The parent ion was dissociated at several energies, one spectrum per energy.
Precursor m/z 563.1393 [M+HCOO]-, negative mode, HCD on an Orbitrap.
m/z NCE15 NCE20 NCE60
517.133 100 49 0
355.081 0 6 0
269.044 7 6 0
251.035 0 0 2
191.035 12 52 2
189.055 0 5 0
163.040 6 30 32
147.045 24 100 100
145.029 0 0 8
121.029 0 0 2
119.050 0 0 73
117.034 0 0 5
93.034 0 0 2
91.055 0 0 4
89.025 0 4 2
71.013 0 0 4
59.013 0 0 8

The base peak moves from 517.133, C25H25O12-, at the lowest energy to 147.045, C9H7O2-, at the highest.
Formula	C25H26O12
Class	Phenylpropanoids and polyketides / Cinnamic acids and derivatives
Np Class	Terpenoids; Monoterpenoids; Iridoids monoterpenoids
Name	10-O-Coumaroyl-10-O-deacetylasperuloside
Smiles	O=C(C=Cc1ccc(O)cc1)OCC1=CC2OC(=O)C3=COC(OC4OC(CO)C(O)C(O)C4O)C1C32
Reported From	Daphniphyllum himalense, Daphniphyllum himalaense, Daphniphyllum angustifolium
